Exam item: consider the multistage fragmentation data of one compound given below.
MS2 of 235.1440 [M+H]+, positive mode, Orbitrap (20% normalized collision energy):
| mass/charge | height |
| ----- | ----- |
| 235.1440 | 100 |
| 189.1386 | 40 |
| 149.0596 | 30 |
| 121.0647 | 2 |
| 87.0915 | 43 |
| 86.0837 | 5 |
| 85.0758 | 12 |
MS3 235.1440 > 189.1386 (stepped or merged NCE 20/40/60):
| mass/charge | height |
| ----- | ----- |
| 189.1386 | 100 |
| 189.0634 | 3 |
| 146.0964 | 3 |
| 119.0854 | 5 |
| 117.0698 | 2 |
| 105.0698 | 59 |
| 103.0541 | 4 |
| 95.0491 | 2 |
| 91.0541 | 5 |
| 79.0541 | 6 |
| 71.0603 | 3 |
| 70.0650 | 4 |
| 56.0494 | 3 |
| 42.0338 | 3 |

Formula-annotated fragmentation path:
C13H19N2O2+ -(CH2O2)-> C12H17N2+
formula	C13H18N2O2
smiles	N1(C(C(=O)O)c2cccc(C)c2)CCNCC1
